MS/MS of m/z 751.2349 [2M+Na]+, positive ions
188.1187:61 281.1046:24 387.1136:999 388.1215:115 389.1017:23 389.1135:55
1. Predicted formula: C13H24N4O4S2
2. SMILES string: Cc1nn(C)c(C)c1S(=O)(=O)N1CCN(CCS(C)(=O)=O)CC1
3. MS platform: Bruker timsTOF Pro 2
4. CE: 60 eV
